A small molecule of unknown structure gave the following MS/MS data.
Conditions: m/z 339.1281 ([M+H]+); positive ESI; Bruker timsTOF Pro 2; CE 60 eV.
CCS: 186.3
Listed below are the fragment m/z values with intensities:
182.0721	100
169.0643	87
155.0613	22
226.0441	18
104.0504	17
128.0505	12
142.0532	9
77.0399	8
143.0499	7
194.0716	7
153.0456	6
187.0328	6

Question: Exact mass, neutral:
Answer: 338.1201
Question: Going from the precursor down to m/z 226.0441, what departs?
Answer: C6H11NO
Question: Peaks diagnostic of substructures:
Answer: 77.0399 = phenyl
Question: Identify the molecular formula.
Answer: C18H18N4OS
Question: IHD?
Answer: 12
Question: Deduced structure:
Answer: s1cc(C(=O)N2CCCCC2)nc1-c1cnn(-c2ccccc2)c1
